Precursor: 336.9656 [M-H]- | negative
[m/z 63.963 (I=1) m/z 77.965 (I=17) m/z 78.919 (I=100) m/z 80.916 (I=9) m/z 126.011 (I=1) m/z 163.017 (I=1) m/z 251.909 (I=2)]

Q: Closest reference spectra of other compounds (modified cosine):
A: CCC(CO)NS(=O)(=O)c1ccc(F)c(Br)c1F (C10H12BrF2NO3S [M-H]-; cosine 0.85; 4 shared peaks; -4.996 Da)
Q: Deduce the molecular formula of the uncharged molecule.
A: C10H12BrFN2O3S
Q: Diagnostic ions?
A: 78.919 = bromide
Q: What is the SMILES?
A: CC(C)(NS(=O)(=O)c1ccc(F)cc1Br)C(N)=O
Q: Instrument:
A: Bruker timsTOF Pro 2
Q: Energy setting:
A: 60 eV
Q: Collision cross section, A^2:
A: 157.1
